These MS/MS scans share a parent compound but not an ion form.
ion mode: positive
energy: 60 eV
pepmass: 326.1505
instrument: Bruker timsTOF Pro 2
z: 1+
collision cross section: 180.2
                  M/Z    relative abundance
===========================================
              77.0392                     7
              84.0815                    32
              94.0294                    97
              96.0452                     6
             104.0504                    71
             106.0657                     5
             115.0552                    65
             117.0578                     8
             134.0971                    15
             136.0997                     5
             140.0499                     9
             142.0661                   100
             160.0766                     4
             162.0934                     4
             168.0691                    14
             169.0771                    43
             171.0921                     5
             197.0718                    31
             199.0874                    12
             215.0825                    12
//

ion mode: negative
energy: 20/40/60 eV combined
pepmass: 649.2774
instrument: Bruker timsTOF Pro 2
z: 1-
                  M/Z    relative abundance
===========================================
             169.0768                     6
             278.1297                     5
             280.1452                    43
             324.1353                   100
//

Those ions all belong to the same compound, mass 325.1432 from 326.1505 as [M+H]+, 325.1423 from 649.2774 as [2M-H]-.
Formula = C18H19N3O3
Fragments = from the [2M-H]- precursor, 324.1353 C18H18N3O3-, 280.1452 C17H18N3O-, 278.1297 C17H16N3O-, 169.0768 C11H9N2-
Name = 1-(4-methyl-2-phenylpyrimidine-5-carbonyl)piperidine-2-carboxylic acid
Smiles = Cc1nc(-c2ccccc2)ncc1C(=O)N1CCCCC1C(=O)O
